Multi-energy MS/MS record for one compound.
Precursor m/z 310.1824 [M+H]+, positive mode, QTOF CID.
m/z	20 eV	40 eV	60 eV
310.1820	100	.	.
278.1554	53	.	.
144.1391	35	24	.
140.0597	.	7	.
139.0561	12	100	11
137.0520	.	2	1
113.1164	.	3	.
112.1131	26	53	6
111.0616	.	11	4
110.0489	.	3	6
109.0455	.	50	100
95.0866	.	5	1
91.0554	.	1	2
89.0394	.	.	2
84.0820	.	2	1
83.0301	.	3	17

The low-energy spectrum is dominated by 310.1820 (C17H25FNO3+), the high-energy spectrum by 109.0455 (C7H6F+).
{"fragments": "278.1554 C16H21FNO2+, 144.1391 C8H18NO+, 139.0561 C8H8FO+, 112.1131 C7H14N+, 111.0616 C7H8F+, 109.0455 C7H6F+, 83.0301 C5H4F+", "formula": "C17H24FNO3", "smiles": "COCC1CCCCN(C(=O)Cc2cc(F)ccc2OC)C1"}
